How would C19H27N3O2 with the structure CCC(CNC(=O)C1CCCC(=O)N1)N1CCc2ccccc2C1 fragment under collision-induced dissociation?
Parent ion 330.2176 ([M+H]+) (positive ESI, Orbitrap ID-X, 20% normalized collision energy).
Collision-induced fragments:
330.2174 999 C19H28N3O2+
197.1284 784 C10H17N2O2+
134.0964 238 C9H12N+
100.0756 86 C5H10NO+
98.0601 33 C5H8NO+
143.0814 26 C6H11N2O2+
